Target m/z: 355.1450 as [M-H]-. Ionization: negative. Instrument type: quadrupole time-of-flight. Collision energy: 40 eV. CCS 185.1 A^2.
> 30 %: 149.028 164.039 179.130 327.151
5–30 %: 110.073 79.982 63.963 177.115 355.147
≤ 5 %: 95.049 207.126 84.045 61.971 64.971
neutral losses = CO (carbon monoxide) to 327.151
formula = C15H24N4O4S
smiles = O=S(=O)(NC1CCCN(c2cc(C)nn2C)C1=O)C1CCOCC1
